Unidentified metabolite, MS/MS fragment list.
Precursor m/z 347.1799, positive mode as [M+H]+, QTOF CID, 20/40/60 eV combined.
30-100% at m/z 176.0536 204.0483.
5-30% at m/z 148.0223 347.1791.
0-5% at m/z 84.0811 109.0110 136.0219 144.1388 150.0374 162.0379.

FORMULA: C19H26N2O2S
SMILES: CC(C)OC1CCN(C(=O)CCCc2nc3ccccc3s2)CC1
